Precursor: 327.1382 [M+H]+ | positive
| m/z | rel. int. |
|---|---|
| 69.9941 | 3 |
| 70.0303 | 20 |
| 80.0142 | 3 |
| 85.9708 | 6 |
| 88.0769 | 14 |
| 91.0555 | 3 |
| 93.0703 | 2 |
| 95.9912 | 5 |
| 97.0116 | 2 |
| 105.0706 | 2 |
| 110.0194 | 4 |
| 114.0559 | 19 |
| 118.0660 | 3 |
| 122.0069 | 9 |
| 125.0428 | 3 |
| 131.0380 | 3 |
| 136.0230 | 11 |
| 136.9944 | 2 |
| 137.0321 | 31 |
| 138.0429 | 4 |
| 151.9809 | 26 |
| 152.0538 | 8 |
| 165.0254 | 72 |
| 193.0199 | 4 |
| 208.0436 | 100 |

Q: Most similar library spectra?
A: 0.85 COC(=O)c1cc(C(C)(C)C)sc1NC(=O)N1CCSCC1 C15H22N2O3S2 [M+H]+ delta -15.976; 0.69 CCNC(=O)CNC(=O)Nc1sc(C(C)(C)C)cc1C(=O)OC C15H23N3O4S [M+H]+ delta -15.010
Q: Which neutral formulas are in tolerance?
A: C12H23FN2O5S (-0.8 ppm), C15H19F5O2 (+1.2 ppm), C15H22N2O4S (+2.7 ppm), C8H17ClF2N10 (+4.6 ppm), C15H22F4OS (-5.6 ppm); 54 CHNOPSFCl formulas within 10 ppm
Q: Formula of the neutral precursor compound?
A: C15H22N2O4S
Q: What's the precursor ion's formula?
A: C15H23N2O4S+
Q: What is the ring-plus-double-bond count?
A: 6
Q: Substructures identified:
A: ester, methoxy, urea, morpholine, thiophene
Q: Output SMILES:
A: COC(=O)c1cc(C(C)(C)C)sc1NC(=O)N1CCOCC1
Q: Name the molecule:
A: methyl 5-tert-butyl-2-[(morpholine-4-carbonyl)amino]thiophene-3-carboxylate
Q: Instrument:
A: Bruker timsTOF Pro 2
Q: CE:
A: 60 eV
Q: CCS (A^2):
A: 181.0
